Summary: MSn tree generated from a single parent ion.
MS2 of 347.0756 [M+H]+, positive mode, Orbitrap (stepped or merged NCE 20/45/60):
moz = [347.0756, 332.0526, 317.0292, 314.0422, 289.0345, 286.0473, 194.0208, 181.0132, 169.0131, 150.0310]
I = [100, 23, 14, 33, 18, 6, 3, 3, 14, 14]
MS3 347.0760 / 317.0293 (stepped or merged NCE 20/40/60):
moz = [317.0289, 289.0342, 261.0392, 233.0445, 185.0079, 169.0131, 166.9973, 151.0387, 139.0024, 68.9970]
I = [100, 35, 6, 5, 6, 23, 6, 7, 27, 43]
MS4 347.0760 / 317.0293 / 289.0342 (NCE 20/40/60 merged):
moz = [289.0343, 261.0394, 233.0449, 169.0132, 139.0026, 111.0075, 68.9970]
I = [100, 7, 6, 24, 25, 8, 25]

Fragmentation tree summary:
C17H15O8+, minus C2H6 gives C15H9O8+, minus CO gives C14H9O7+
{"formula": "C17H14O8", "smiles": "COc1c(O)ccc(O)c1-c1cc(=O)c2c(O)cc(O)c(OC)c2o1", "name": "Ganhuangenin"}
